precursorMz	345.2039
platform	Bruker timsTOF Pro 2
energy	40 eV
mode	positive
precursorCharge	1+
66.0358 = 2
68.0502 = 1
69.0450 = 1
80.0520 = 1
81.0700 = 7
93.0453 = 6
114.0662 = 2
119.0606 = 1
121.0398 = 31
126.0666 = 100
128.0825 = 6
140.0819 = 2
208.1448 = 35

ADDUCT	[M+H]+
NEUTRAL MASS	344.1961
FORMULA	C17H24N6O2
SMILES	Cc1ncncc1C(=O)NC1CCCCC1Cc1nn(C)c(=O)n1C
